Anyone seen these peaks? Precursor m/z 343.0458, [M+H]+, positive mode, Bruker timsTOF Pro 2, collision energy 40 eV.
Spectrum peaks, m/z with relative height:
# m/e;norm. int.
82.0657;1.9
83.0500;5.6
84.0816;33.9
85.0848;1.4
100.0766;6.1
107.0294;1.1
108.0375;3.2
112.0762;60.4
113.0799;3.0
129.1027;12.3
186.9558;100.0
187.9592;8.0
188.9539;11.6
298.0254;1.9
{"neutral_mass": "342.0379", "formula": "C14H16BrFN2O2", "smiles": "c1(CC(=O)N2CC(C)C(C(N)=O)C2)ccc(F)cc1Br", "name": "(3S,4S)-1-[2-(2-bromo-4-fluorophenyl)acetyl]-4-methylpyrrolidine-3-carboxamide"}
